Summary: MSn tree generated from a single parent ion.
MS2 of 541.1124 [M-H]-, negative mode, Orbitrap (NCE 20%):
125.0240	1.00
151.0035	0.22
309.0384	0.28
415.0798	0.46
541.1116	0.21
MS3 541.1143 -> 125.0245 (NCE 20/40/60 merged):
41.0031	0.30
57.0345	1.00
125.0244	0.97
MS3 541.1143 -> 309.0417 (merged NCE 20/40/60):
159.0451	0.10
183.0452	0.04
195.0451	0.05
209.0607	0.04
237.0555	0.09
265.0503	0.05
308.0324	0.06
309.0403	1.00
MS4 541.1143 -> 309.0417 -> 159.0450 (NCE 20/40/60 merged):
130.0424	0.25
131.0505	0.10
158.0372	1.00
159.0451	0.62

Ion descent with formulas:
C30H21O10- -(C24H16O7)-> C6H5O3-
C30H21O10- -(C13H12O4)-> C17H9O6- -(C7H2O4)-> C10H7O2-
{"formula": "C30H22O10", "class": "Flavonoids / Biflavonoids and polyflavonoids", "np_class": "Shikimates and Phenylpropanoids / Flavonoids / Flavanones", "smiles": "O=C1c2c(O)cc(O)cc2OC(c2ccc(O)cc2)C1C1C(=O)c2c(O)cc(O)cc2OC1c1ccc(O)cc1", "name": "Chamaejasmine"}
